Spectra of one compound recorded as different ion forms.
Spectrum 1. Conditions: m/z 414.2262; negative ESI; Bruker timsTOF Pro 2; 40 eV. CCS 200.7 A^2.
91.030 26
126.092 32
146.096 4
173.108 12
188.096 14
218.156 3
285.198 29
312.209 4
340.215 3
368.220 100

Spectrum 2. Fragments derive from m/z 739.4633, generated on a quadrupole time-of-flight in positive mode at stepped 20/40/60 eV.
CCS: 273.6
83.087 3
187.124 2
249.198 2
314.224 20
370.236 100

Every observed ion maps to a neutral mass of 369.2280 from 414.2262 as [M+HCOO]-; 369.2280 from 739.4633 as [2M+H]+.
formula	C19H27N7O
fragments	from the [M+HCOO]- precursor, 368.220 C19H26N7O-, 188.096 C9H10N5-, 173.108 C11H13N2-, 146.096 C10H12N-, 126.092 C7H12NO-
smiles	CC1(C(=O)NCC23CCCC2CN(c2ccc4nnnn4n2)C3)CCCC1
